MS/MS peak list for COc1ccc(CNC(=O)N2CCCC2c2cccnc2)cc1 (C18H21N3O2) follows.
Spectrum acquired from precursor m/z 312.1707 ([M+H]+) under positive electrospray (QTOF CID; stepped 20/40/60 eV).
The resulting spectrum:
LARGE [> 30 %]	312.1715 121.0668
MEDIUM [5–30 %]	175.0876 149.1085 147.0927 132.0818 80.0509
SMALL [≤ 5 %]	117.0584
